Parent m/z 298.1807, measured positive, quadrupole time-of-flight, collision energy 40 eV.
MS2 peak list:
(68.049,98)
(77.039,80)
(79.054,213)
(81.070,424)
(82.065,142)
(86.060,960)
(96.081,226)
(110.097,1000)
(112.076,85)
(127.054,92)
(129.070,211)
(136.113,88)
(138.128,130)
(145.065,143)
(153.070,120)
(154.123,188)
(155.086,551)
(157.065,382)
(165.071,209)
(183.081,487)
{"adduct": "[M+H]+", "neutral_mass": "297.1729", "formula": "C19H23NO2", "smiles": "OC(COc1cccc2ccccc12)CN1CCC2CC2C1"}
